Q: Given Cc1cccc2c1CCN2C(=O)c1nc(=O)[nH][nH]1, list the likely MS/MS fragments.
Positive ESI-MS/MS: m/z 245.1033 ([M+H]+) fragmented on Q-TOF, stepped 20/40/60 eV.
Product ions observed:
[107.050, 100]
[245.104, 42] = C12H13N4O2+
[77.039, 32] = C6H5+
[132.082, 23] = C9H10N+
[112.015, 20] = C3H2N3O2+
[133.089, 17] = C9H11N+
[134.097, 15] = C9H12N+
[79.055, 14]
[117.058, 10] = C8H7N+
[187.051, 8]
[160.076, 6] = C10H10NO+
[118.066, 6] = C8H8N+
